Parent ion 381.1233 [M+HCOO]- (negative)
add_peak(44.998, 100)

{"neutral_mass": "336.1256", "formula": "C15H20N4O3S", "smiles": "CCOc1ccc(S(=O)(=O)N2CCC(n3ccnn3)CC2)cc1", "instrument": "Orbitrap ID-X", "collision_energy": "60% (normalized)"}
